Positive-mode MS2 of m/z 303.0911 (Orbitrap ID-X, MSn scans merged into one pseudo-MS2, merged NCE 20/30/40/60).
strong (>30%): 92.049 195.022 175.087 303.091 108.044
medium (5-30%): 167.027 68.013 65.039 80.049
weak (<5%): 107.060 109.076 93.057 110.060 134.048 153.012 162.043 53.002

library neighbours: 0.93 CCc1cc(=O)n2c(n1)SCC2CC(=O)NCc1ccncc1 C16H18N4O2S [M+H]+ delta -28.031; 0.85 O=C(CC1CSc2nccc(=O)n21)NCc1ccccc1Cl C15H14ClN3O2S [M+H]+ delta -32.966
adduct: [M+H]+
formula: C14H14N4O2S
fragments: 195.022 C8H7N2O2S+; 175.087 C10H11N2O+; 92.049 C6H6N+
rdbe: 10
smiles: O=C(CC1CSc2nccc(=O)n21)NCc1cccnc1
